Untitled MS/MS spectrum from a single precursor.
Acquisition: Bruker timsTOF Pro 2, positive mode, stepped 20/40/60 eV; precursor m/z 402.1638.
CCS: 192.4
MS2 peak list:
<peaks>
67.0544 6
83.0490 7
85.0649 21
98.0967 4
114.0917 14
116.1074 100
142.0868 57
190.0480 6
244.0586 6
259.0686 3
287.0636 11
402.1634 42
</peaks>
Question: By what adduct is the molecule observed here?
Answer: [M+H]+
Question: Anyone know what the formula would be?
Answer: C18H22F3N3O4
Question: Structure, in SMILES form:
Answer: CN(C(=O)NC1CCN(c2cccc(OC(F)(F)F)c2)C1=O)C1CCCOC1
